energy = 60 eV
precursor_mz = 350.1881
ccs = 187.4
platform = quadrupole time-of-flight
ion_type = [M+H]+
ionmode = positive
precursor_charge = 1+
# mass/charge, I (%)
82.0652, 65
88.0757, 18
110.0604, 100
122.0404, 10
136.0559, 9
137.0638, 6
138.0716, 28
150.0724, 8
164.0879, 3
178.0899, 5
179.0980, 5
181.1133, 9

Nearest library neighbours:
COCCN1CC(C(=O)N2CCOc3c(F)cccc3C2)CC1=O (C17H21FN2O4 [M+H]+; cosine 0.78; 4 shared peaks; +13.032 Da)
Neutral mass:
349.1802
Provide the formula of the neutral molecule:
C18H24FN3O3
Peak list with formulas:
138.0716 C8H9FN+, 110.0604 C6H8NO+, 82.0652 C5H8N+
What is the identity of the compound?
4-[4-(4-fluorophenyl)piperazine-1-carbonyl]-1-(2-methoxyethyl)pyrrolidin-2-one
Annotation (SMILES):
C1C(C(=O)N2CCN(c3ccc(F)cc3)CC2)CC(=O)N1CCOC
